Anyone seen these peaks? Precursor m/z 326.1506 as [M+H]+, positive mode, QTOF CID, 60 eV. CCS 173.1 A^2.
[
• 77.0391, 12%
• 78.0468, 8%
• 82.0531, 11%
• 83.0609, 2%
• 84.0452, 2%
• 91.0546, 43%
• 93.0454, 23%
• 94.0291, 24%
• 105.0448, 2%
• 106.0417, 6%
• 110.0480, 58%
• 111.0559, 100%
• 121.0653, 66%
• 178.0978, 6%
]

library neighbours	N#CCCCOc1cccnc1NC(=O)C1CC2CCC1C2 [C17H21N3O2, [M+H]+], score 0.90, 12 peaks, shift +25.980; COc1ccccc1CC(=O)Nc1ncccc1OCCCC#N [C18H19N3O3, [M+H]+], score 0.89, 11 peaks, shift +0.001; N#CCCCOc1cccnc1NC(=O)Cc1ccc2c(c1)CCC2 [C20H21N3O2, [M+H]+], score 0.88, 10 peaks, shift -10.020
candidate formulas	C18H19N3O3 (+2.1 ppm), C17H24ClNO3 (-3.5 ppm), C10H24ClN7OS (-5.6 ppm); 38 CHNOPSFCl formulas within 10 ppm
formula	C18H19N3O3
fragments	121.0653 C8H9O+; 111.0559 C5H7N2O+; 110.0480 C5H6N2O+
diagnostic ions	91.0546 = benzyl/tropylium; 77.0391 = phenyl
smiles	n1cccc(OCCCC#N)c1NC(=O)Cc1cccc(OC)c1
